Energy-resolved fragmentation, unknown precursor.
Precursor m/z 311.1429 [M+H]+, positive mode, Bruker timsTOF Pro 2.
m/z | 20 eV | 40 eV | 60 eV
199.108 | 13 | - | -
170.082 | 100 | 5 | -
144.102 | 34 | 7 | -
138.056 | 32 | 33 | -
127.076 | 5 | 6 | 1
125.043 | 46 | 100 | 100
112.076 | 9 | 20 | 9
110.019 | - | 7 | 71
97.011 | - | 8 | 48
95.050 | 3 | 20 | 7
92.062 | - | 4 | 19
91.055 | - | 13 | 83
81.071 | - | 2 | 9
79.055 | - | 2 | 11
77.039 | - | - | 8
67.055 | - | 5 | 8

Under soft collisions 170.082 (C8H12NO3+) leads; under hard collisions 125.043 (C7H9S+) leads.
FRAGMENTS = 199.108 C9H15N2O3+, 170.082 C8H12NO3+, 144.102 C7H14NO2+, 138.056 C7H8NO2+, 125.043 C7H9S+, 112.076 C6H10NO+, 110.019 C6H6S+, 97.011 C5H5S+
FORMULA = C15H22N2O3S
SMILES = CCc1ccc(CNC(=O)NC2CCC(C(=O)OC)C2)s1
